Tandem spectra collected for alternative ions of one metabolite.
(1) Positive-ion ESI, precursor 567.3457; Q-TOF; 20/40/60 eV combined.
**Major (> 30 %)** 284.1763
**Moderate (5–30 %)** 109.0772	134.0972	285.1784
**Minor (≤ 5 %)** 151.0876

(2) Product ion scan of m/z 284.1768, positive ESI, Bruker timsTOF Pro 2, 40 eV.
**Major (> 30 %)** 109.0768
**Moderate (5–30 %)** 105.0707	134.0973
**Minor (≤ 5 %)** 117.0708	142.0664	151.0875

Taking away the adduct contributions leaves 283.1692 from 567.3457 as [2M+H]+, 283.1695 from 284.1768 as [M+H]+.
So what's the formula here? C17H21N3O. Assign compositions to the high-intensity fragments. from the [2M+H]+ precursor, 284.1763 C17H22N3O+, 151.0876 C8H11N2O+, 134.0972 C9H12N+, 109.0772 C6H9N2+. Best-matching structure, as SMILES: Cc1n[nH]c(C)c1CCC(=O)N1CCc2ccccc2C1.
